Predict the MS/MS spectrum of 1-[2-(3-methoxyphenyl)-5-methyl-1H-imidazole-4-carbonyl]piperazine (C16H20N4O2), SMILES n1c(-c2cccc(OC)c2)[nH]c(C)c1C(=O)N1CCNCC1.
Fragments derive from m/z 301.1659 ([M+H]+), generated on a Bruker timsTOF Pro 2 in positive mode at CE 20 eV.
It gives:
STRONG	215.082 [C12H11N2O2+] 301.166 [C16H21N4O2+]
MEDIUM	87.092 [C4H11N2+] 233.093 258.125 [C14H16N3O2+]
WEAK	283.156 [C16H19N4O+]
Ion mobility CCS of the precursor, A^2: 177.5
